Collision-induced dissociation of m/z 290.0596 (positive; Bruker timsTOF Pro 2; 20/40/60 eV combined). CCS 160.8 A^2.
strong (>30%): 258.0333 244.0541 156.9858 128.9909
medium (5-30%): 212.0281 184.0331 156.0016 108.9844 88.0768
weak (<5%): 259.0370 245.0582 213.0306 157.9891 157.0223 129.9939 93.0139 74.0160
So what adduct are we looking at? [M+H]+
Formula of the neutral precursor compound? C12H13ClFNO4
Resolved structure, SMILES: COCC(C)(NC(=O)c1ccc(Cl)c(F)c1)C(=O)O
Library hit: 2-[(4-chloro-3-fluorophenyl)formamido]-3-methoxy-2-methylpropanoic acid
